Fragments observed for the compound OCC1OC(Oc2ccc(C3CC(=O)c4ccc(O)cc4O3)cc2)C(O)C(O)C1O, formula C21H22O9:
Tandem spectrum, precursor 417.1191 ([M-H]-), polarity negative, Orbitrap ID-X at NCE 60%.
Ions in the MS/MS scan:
STRONG, >30%: 91.0185 / 119.0498 / 135.0084. MEDIUM, 5-30%: 148.0161 / 153.0189.
